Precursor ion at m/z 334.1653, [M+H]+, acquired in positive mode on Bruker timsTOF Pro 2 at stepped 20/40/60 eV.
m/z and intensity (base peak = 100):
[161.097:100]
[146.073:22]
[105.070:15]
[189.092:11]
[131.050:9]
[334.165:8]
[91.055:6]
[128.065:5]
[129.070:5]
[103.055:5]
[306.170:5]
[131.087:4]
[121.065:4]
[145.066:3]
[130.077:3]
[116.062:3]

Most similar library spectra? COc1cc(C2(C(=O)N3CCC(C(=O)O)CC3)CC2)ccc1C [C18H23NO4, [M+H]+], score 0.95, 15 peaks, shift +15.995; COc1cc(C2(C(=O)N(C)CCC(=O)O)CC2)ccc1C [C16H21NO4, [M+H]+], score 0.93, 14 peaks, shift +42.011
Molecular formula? C18H23NO5
Precursor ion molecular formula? C18H24NO5+
Name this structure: 2-{4-[1-(3-methoxy-4-methylphenyl)cyclopropanecarbonyl]morpholin-2-yl}acetic acid
Proposed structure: COc1cc(C2(C(=O)N3CCOC(CC(=O)O)C3)CC2)ccc1C
